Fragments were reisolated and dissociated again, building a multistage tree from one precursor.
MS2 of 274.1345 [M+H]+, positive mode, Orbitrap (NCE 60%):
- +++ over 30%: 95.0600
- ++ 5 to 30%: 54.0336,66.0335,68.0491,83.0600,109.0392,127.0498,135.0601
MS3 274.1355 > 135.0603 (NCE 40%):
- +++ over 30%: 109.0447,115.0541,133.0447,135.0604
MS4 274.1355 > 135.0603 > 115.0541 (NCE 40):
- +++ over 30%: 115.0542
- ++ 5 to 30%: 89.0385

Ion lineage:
C15H17FN3O+ -(C6H9N3O)-> C9H8F+ -(FH)-> C9H7+
{"formula": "C15H16FN3O", "smiles": "c1cc(C2CC2C(=O)NCc2cn[nH]c2C)ccc1F"}
